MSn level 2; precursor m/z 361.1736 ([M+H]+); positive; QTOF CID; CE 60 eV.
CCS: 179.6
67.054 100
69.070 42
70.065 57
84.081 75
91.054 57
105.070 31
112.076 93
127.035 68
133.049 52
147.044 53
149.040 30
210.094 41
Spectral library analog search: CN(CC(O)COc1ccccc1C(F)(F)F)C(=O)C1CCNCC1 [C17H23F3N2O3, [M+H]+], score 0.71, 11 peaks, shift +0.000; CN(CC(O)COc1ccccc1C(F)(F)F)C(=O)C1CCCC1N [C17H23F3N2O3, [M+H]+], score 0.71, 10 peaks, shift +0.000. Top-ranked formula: C17H23F3N2O3. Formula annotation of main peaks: 147.044 C9H7O2+; 127.035 C7H5F2+; 112.076 C6H10NO+; 91.054 C7H7+; 84.081 C5H10N+; 70.065 C4H8N+; 69.070 C5H9+; 67.054 C5H7+. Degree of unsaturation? 6. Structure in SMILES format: CN(CC(O)COc1ccccc1C(F)(F)F)C(=O)C1CCC(N)C1.
